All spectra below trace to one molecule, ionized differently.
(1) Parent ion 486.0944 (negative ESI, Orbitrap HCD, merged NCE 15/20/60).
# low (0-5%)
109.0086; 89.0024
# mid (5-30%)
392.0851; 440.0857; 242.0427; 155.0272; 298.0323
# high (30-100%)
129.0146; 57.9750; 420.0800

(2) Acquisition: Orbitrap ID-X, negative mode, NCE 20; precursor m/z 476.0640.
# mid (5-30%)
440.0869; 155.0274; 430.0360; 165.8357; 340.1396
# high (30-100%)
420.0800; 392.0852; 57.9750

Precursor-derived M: 441.0962 from 486.0944 as [M+HCOO]-; 441.0946 from 476.0640 as [M+Cl]-.
Formula: C22H17F2N3O3S
Fragments: from the [M+HCOO]- precursor, 242.0427 C14H6F2NO-
Smiles: Cc1nc2scc(-c3cccc(NC(=O)COc4ccc(F)cc4F)c3)n2c(=O)c1C
